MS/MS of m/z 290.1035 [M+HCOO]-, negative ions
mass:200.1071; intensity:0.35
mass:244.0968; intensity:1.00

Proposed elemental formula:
C14H15NO3
Unsaturation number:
8
Compound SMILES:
Cc1ccc(NC(=O)C2CC=CC2)cc1C(=O)O
Instrument:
Orbitrap ID-X
Which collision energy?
NCE 20%
